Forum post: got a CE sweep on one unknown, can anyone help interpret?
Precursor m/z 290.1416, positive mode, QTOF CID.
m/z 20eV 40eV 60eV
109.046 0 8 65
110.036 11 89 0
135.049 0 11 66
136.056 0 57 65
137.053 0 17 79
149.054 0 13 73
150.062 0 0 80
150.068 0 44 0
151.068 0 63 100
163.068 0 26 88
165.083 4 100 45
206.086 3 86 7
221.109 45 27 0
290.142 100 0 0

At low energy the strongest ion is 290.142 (C14H17FN5O+), but at high energy 151.068 (C8H8FN2+) outgrows it.
{"adduct": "[M+H]+", "fragments": "221.109 C12H14FN2O+; 206.086 C9H9FN5+; 165.083 C9H10FN2+; 163.068 C9H8FN2+; 151.068 C8H8FN2+; 150.068 C7H8N3O+; 137.053 C7H6FN2+; 136.056 C8H7FN+", "formula": "C14H16FN5O", "smiles": "CN1CCCN(C(=O)Cn2cncn2)c2ccc(F)cc21"}
